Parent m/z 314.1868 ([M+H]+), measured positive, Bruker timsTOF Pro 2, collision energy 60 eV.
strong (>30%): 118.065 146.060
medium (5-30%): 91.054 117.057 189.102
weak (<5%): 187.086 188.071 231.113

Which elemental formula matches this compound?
C18H23N3O2
Groups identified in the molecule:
amide; tertiary amine; benzene ring
Title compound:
1-acetyl-N-[2-(1,2,3,6-tetrahydropyridin-1-yl)ethyl]-2,3-dihydro-1H-indole-5-carboxamide
Proposed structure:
CC(=O)N1CCc2cc(C(=O)NCCN3CC=CCC3)ccc21
